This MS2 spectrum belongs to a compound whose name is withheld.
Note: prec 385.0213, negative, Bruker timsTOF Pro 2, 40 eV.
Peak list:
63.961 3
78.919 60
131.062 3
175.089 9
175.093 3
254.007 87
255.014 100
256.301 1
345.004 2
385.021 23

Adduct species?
[M-H]-
Which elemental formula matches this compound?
C15H19BrN2O3S
Suggested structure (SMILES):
C#CCCCS(=O)(=O)Nc1cc(N2CCOCC2)ccc1Br
